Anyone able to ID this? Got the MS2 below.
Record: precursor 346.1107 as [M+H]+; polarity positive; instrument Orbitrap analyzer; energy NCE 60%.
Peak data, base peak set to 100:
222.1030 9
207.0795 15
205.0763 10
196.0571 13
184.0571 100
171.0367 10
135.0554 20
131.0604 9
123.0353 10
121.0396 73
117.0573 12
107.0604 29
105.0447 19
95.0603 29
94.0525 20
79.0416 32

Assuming [M+H]+, subtracting the adduct gives 346.1107 - 1.0073 = 345.1034 Da for the neutral.
Elemental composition C16H13F2N5O2 (-0.9 ppm, RDBE 12), picked from 40 formulas within 5 ppm.
Taking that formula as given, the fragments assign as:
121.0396 C6H5N2O+, loss of C10H9F2N3O
105.0447 C6H5N2+, loss of C10H9F2N3O2
95.0603 C5H7N2+, loss of C11H7F2N3O2
Each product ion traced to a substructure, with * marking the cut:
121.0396 *C(=O)Nc1cccnc1
95.0603 *Nc1cccnc1
Assigned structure Cc1c(C(=O)Nc2cccnc2)nnn1-c1ccc(OC(F)F)cc1; molecular formula C16H13F2N5O2.
